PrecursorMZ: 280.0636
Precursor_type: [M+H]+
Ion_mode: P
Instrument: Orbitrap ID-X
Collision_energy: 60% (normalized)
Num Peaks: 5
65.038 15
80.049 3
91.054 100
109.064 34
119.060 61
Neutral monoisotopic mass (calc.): 279.0565. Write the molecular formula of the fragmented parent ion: C13H14NO4S+. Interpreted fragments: 91.054 C7H7+; 80.049 C5H6N+; 65.038 C5H5+. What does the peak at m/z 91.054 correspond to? C7H7+. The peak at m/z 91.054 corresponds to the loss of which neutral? C6H7NO4S. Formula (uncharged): C13H13NO4S. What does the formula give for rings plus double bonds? 8. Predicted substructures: sulfonamide; carbamate; benzene ring; alkyne. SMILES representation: C#CC1CCN(S(=O)(=O)c2ccc(C)cc2)C(=O)O1.
